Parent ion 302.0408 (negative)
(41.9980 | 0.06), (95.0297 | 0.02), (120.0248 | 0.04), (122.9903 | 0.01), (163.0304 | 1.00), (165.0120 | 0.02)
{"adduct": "[M-H]-", "neutral_mass": "303.0478", "formula": "C14H10FN3O2S", "fragments": "120.0248 C7H3FN-, 41.9980 CNO-", "diagnostic_ions": "41.9980 = cyanate", "smiles": "O=C(Nc1nnc(Cc2cccs2)o1)c1ccc(F)cc1", "instrument": "Orbitrap ID-X", "collision_energy": "NCE 60"}
